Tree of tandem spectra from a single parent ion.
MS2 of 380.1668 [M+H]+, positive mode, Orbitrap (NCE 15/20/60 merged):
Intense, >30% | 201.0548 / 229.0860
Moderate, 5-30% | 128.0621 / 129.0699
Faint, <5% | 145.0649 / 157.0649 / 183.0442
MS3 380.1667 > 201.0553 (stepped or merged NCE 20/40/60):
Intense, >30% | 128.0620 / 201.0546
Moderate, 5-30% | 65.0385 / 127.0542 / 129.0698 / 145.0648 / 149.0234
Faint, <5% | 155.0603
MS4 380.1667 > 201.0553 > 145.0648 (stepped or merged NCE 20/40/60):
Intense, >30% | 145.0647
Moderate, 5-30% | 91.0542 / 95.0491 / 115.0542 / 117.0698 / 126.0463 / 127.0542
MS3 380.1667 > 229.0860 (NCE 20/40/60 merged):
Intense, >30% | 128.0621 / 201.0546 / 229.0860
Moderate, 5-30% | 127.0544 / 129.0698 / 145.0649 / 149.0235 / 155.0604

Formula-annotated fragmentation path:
C20H24F2NO4+ -(C6H11F2NO)-> C14H13O3+
1. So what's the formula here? C20H23F2NO4
2. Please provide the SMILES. CCOC(=O)c1ccc(-c2ccc(CN3CCC(O)(C(F)F)CC3)o2)cc1
